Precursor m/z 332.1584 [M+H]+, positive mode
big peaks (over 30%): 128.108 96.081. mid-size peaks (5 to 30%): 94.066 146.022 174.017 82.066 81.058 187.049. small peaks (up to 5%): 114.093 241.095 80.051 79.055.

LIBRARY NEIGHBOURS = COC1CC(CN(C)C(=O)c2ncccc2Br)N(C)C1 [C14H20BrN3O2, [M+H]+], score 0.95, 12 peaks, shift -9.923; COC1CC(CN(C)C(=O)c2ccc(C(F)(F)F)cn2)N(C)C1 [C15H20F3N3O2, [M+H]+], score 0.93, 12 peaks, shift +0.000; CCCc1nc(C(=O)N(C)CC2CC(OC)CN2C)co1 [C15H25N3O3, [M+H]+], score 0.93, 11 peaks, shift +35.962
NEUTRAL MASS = 331.1508
FORMULA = C15H20F3N3O2
PRECURSOR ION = C15H21F3N3O2+
FRAGMENTS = 146.022 C6H3F3N+, 128.108 C7H14NO+, 96.081 C6H10N+
SMILES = COC1CC(CN(C)C(=O)c2ncccc2C(F)(F)F)N(C)C1
INSTRUMENT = Bruker timsTOF Pro 2
COLLISION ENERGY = 40 eV
CCS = 167.0
